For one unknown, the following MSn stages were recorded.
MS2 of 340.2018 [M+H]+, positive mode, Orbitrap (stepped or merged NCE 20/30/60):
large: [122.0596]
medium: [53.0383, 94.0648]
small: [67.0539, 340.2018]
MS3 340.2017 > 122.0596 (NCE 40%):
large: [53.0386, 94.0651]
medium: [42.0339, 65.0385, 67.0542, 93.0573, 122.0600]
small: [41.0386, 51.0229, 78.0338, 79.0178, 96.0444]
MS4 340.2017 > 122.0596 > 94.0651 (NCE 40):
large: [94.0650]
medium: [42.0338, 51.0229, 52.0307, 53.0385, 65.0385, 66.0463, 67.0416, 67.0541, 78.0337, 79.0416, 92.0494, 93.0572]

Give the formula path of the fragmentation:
C20H26N3O2+ -(C13H18N2O)-> C7H8NO+ -(CO)-> C6H8N+
FORMULA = C20H25N3O2
SMILES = COc1ccc(CN2CCN(C(=O)CCc3ccccc3)CC2)cn1
NAME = 1-{4-[(6-METHOXYPYRIDIN-3-YL)METHYL]PIPERAZIN-1-YL}-3-PHENYLPROPAN-1-ONE
